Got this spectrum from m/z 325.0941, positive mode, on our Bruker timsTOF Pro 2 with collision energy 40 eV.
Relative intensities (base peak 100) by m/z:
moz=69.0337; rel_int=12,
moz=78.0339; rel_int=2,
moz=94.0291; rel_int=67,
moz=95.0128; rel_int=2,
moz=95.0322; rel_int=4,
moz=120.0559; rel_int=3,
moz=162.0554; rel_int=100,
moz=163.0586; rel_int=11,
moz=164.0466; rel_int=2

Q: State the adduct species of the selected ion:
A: [M+H]+
Q: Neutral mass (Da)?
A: 324.0859
Q: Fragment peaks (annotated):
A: 162.0554 C9H8NO2+; 94.0291 C5H4NO+; 69.0337 C4H5O+
Q: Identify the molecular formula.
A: C16H12N4O4
Q: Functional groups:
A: pyridine; furan
Q: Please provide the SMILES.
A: c1(-c2ccccn2)noc(=O)n1Cc1nc(-c2ccco2)oc1C
